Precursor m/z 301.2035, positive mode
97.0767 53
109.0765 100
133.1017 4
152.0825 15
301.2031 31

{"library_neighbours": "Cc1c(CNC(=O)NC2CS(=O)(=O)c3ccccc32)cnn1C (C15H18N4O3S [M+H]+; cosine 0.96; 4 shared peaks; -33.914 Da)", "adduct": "[M+H]+", "neutral_mass": "300.1950", "formula": "C17H24N4O", "fragments": "152.0825 C7H10N3O+, 133.1017 C10H13+, 109.0765 C6H9N2+, 97.0767 C5H9N2+", "groups": "urea; benzene ring; pyrazole", "smiles": "Cc1c(CNC(=O)NCc2cccc(C(C)C)c2)cnn1C", "instrument": "Bruker timsTOF Pro 2", "collision_energy": "20/40/60 eV combined"}
